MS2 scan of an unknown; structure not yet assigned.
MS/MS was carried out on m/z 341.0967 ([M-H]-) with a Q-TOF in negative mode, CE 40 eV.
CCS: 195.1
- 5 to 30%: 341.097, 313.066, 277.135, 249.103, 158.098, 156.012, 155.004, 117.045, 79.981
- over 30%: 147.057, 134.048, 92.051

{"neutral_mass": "342.1038", "fragments": "313.066 C16H13N2O3S-; 158.098 C11H12N-; 156.012 C6H6NO2S-; 155.004 C6H5NO2S-; 92.051 C6H6N-; 79.981 H2NO2S-", "formula": "C18H18N2O3S", "rdbe": "11", "groups": "amide, sulfonamide, benzene ring", "smiles": "NS(=O)(=O)c1ccc(C(=O)NC2C3CCc4ccccc4C32)cc1", "name": "N-{1H,1aH,2H,3H,7bH-cyclopropa[a]naphthalen-1-yl}-4-sulfamoylbenzamide"}
